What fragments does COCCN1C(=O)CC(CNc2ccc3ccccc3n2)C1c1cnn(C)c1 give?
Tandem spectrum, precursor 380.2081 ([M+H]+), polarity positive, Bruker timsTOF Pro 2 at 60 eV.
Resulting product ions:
(157.077, 90) C10H9N2+, (133.076, 8) C8H9N2+, (128.050, 100) C9H6N+, (121.077, 11) C7H9N2+, (101.039, 4), (95.061, 8) C5H7N2+, (94.065, 4) C6H8N+, (80.050, 2) C5H6N+.
CCS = 191.2
